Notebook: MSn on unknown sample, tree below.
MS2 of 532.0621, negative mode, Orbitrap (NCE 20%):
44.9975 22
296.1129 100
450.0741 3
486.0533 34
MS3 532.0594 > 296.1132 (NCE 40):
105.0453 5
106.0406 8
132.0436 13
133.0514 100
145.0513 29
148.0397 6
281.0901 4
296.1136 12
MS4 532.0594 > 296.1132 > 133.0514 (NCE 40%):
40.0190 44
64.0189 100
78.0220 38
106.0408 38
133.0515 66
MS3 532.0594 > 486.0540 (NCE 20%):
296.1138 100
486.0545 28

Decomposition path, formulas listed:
C23H20Cl2N5O4S- -(CH2O2)-> C22H18Cl2N5O2S-
{"adduct": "[M+HCOO]-", "formula": "C22H19Cl2N5O2S", "smiles": "COc1ccc(C(=O)NCCc2nnc3ccc(SCc4ccc(Cl)cc4Cl)nn23)cc1"}
